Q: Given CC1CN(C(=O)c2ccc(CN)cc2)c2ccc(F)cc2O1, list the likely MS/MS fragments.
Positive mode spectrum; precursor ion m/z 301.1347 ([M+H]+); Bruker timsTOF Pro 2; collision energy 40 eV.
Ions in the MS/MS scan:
<peaks>
• mass 77.0392 | int 4.7
• mass 79.0549 | int 8.9
• mass 89.0392 | int 28.9
• mass 91.0547 | int 4.0
• mass 105.0340 | int 27.2
• mass 106.0657 | int 23.0
• mass 116.0501 | int 13.8
• mass 118.0420 | int 4.0
• mass 134.0606 | int 100.0
• mass 138.0356 | int 4.4
• mass 166.0668 | int 7.3
</peaks>
